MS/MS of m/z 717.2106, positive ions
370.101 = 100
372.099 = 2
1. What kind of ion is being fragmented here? [2M+Na]+
2. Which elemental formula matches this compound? C14H19F2N3O3S
3. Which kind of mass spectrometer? Bruker timsTOF Pro 2
4. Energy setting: 20 eV
5. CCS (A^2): 240.5
